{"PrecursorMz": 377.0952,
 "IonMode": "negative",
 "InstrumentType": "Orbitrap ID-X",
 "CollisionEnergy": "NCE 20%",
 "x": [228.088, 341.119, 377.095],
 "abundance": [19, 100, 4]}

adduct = [M+Cl]-
formula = C16H18N6OS
groups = amide, thiazole, pyrimidine
smiles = Cc1nc(C)c(C(=O)NCCNc2cc(-n3cccc3)ncn2)s1
